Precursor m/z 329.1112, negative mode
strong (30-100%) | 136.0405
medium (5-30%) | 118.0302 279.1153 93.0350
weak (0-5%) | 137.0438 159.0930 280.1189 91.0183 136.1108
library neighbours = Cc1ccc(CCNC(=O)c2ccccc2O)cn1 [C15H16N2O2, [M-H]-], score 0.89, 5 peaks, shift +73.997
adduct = [M-H]-
neutral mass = 330.1180
formula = C18H16F2N2O2
precursor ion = C18H15F2N2O2-
groups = amide, benzene ring, indole
smiles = c1ccc(C(=O)NCCc2c[nH]c3ccccc23)c(OC(F)F)c1
instrument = Bruker timsTOF Pro 2
collision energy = 40 eV
ccs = 170.7
